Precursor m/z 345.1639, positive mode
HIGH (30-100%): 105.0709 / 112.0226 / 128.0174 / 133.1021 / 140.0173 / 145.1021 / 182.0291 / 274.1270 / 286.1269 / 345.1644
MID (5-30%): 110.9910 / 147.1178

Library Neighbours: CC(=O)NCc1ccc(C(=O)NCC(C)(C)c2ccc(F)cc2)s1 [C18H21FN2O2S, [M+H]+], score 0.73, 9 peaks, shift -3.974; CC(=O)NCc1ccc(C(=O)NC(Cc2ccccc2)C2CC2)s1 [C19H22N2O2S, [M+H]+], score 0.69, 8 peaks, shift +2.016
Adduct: [M+H]+
Candidate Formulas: C19H24N2O2S (+2.3 ppm), C16H22F6O (-2.5 ppm), C11H28N4O4S2 (+4.1 ppm), C12H24F3N4O2P (-6.6 ppm), C13H24ClF3N4O (-7.1 ppm); 64 CHNOPSFCl formulas within 10 ppm
Formula: C19H24N2O2S
Smiles: CC(=O)NCc1ccc(C(=O)NCC(C)(C)c2ccc(C)cc2)s1
Instrument: Bruker timsTOF Pro 2
Collision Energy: stepped 20/40/60 eV
Ccs: 184.9
